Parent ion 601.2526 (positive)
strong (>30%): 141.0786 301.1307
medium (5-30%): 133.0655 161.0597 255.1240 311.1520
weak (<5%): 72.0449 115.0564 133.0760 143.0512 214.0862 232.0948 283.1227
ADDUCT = [2M+H]+
FORMULA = C15H16N4O3
SMILES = O=C(CCn1ccnn1)NC1CC(C(=O)O)c2ccccc21
INSTRUMENT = Bruker timsTOF Pro 2
COLLISION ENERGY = 20/40/60 eV combined
CCS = 283.1
